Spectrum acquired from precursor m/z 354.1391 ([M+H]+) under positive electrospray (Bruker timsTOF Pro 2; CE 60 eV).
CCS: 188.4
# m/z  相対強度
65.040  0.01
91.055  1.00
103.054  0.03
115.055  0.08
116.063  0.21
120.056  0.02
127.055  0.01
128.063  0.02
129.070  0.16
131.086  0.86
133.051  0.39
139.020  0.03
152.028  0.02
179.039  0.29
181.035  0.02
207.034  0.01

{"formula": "C18H19N5OS", "smiles": "Cn1ncc2c(SCC(=O)NC3CCCc4ccccc43)ncnc21", "name": "2-({1-methyl-1H-pyrazolo[3,4-d]pyrimidin-4-yl}sulfanyl)-N-(1,2,3,4-tetrahydronaphthalen-1-yl)acetamide"}
